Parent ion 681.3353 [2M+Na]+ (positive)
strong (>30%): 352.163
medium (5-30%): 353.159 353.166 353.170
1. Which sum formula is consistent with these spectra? C18H23N3O3
2. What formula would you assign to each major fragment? 352.163 C18H23N3NaO3+
3. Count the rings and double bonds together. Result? 9
4. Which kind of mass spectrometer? Bruker timsTOF Pro 2
5. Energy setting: 40 eV
6. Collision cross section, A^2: 262.6
